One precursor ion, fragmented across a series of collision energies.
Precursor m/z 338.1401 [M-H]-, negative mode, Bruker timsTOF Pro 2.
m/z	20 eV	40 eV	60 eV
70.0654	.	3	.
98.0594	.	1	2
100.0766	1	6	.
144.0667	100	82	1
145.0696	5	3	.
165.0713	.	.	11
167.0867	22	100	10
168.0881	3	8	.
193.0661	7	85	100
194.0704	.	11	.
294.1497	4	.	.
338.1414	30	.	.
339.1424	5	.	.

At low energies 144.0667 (C6H10NO3-) dominates the spectrum; 193.0661 (C14H9O-) does so at high energies.
Major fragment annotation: 193.0661 C14H9O-; 167.0867 C13H11-; 165.0713 C13H9-; 144.0667 C6H10NO3-
Molecular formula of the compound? C20H21NO4
Structure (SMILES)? O=C(O)CC1CN(C(=O)Cc2ccc(-c3ccccc3)cc2)CCO1
